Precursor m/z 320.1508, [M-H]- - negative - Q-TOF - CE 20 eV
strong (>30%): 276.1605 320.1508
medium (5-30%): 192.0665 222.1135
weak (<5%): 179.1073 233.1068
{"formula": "C17H23NO5", "fragments": "276.1605 C16H22NO3-, 222.1135 C12H16NO3-, 192.0665 C10H10NO3-", "smiles": "CCCOc1ccc(C(=O)N2CCC(C(=O)O)C2)cc1OCC", "name": "1-(3-ethoxy-4-propoxybenzoyl)pyrrolidine-3-carboxylic acid"}
